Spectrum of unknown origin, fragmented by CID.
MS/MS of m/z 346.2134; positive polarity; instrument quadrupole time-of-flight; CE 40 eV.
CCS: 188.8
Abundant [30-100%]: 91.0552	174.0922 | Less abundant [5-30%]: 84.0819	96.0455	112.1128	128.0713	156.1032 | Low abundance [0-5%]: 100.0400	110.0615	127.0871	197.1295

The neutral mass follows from [M+H]+ as 346.2134 - 1.0073 = 345.2061 Da.
Filtering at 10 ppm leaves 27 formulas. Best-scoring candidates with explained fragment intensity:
C19H27N3O3 +2.6 ppm, 100%
C14H25F2N7O -7.9 ppm, 89%
C24H27NO -9.1 ppm, 86%
m/z 128.0713 is explained by C19H27N3O3 as C6H10NO2+; no subformula of C14H25F2N7O matches it.
C19H27N3O3 (+2.6 ppm, RDBE 8) gives the best fit to the product ions.
Interpretation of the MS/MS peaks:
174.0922 C11H12NO+, loss of C8H16N2O2
156.1032 C8H14NO2+, loss of C11H14N2O
128.0713 C6H10NO2+, loss of C13H18N2O
112.1128 C7H14N+, loss of C12H14N2O3
96.0455 C5H6NO+, loss of C14H22N2O2
91.0552 C7H7+, loss of C12H21N3O3; benzyl/tropylium
84.0819 C5H10N+, loss of C14H18N2O3; tetrahydropyridinium (piperidine type)
Conclusion: N-(1-benzyl-5-oxopyrrolidin-3-yl)-4-ethoxypiperidine-1-carboxamide, C19H27N3O3, c1ccc(CN2CC(NC(=O)N3CCC(OCC)CC3)CC2=O)cc1.
